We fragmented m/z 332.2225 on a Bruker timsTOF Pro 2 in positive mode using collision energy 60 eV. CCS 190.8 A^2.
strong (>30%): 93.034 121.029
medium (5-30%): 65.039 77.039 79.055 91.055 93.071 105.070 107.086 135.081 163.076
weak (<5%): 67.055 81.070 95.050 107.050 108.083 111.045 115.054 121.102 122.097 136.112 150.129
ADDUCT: [M+H]+
FORMULA: C20H29NO3
SMILES: CCCOc1cccc(C(=O)N2CCC3(CCC(O)CC3)CC2)c1
